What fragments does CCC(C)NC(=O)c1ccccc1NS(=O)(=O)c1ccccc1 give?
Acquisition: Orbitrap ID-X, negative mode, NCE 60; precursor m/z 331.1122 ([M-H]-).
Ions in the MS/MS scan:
```text
Masse 41.9980 Int. 2 [CNO-]
Masse 63.9619 Int. 5 [O2S-]
Masse 91.0421 Int. 28 [C6H5N-]
Masse 92.0499 Int. 53 [C6H6N-]
Masse 93.0339 Int. 16
Masse 141.0008 Int. 57 [C6H5O2S-]
Masse 155.0038 Int. 7 [C6H5NO2S-]
Masse 156.0116 Int. 4 [C6H6NO2S-]
Masse 166.0653 Int. 25
Masse 168.0810 Int. 100
Masse 191.1181 Int. 10 [C11H15N2O-]
Masse 230.0272 Int. 3 [C12H8NO2S-]
Masse 232.0428 Int. 35 [C12H10NO2S-]
Masse 257.0383 Int. 3 [C13H9N2O2S-]
Masse 275.0486 Int. 5 [C13H11N2O3S-]
Masse 331.1112 Int. 17 [C17H19N2O3S-]
```
